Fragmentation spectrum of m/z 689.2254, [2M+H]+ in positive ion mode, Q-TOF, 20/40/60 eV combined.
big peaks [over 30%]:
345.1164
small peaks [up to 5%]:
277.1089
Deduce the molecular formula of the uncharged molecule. C17H14F2N4O2. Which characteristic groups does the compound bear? amide; benzene ring; pyridine. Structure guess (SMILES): N1(C(=O)c2ccc3nncn3c2)CCCc2cc(OC(F)F)ccc21.
